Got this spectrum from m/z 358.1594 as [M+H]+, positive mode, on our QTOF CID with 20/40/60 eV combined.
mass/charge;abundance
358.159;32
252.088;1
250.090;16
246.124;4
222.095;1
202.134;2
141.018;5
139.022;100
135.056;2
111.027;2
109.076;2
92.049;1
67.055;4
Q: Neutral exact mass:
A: 357.1511
Q: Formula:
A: C19H23N3O2S
Q: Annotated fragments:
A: 250.090 C13H16NO2S+; 246.124 C13H16N3O2+; 139.022 C7H7OS+; 67.055 C5H7+
Q: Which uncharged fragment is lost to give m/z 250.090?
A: C6H8N2
Q: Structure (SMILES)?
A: Cc1ccc(NC(=O)C2CCCN(C(=O)c3cc(C)c(C)s3)C2)nc1
